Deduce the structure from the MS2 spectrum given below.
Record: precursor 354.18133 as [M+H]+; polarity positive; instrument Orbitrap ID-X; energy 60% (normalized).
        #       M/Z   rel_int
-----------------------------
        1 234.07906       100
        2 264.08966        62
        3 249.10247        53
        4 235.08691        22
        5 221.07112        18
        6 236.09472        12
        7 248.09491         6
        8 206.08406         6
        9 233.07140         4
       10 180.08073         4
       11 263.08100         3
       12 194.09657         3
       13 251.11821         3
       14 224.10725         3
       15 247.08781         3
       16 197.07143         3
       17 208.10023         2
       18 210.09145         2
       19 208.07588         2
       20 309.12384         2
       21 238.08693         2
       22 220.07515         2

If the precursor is [M+H]+, then M = 354.18133 - 1.0073 = 353.1741 Da.
Mass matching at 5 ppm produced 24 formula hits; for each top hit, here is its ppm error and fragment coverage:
C20H23N3O3 +0.3 ppm, 96%
C12H24F5N3O3 +0.8 ppm, 91%
C10H21F2N9O3 +1.4 ppm, 60%
C14H24N7O2P +3.2 ppm, 87%
C13H20FN9O2 +4.7 ppm, 96%
Tied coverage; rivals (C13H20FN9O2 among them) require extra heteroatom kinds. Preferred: C20H23N3O3, +0.3 ppm, RDBE 11.
Candidate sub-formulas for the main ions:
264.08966 C16H12N2O2+, loss of C4H12NO
249.10247 C16H13N2O+, loss of C4H11NO2
248.09491 C16H12N2O+, loss of C4H12NO2
236.09472 C15H12N2O+, loss of C5H12NO2
235.08691 C15H11N2O+, loss of C5H13NO2
234.07906 C15H10N2O+, loss of C5H14NO2
233.07140 C15H9N2O+, loss of C5H15NO2
This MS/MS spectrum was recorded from c1(CN(C)C)c(OC)cc(-c2cn(C)c(=O)c3cnccc23)cc1OC, which has the formula C20H23N3O3.
